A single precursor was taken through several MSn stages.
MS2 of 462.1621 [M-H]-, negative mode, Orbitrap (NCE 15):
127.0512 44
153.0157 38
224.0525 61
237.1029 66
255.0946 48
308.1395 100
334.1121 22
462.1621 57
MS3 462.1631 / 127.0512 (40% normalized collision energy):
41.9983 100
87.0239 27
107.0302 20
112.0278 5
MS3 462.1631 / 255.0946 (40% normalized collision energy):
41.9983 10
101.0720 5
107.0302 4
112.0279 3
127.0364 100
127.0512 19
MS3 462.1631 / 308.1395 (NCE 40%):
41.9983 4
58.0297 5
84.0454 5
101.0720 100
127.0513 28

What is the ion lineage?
C26H22F2N3O3-, minus C21H15F2NO gives C5H7N2O2-
C26H22F2N3O3-, minus C14H9NO gives C12H13F2N2O2-
C26H22F2N3O3-, minus C8H4F2O gives C18H18N3O2-
Question: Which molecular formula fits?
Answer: C26H23F2N3O3
Question: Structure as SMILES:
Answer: CC(NC(=O)Cc1cc(F)cc(F)c1)C(=O)NC1C(=O)N(C)c2ccccc2-c2ccccc21
